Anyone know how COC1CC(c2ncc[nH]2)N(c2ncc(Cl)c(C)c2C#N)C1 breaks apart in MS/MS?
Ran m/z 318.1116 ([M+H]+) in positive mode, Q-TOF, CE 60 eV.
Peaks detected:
115.0301 32
119.0611 100 C7H7N2+
123.9957 41 C6H3ClN+
151.0065 58 C7H4ClN2+
156.0641 53
157.0641 62
180.0331 52 C8H7ClN3+
181.0401 51
183.0799 46
192.0328 82 C9H7ClN3+
218.0481 49 C11H9ClN3+
